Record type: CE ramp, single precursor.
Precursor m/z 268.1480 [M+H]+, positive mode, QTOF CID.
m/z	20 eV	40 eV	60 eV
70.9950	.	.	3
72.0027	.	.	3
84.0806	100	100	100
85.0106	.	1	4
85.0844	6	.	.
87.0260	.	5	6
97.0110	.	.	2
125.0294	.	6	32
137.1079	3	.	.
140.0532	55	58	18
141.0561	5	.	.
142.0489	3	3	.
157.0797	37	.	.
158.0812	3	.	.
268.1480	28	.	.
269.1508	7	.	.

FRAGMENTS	157.0797 C7H13N2S+; 140.0532 C7H10NS+; 125.0294 C6H7NS+; 84.0806 C5H10N+
FORMULA	C13H21N3OS
SMILES	CCc1cnc(C(C)NC(=O)C2CCCCN2)s1
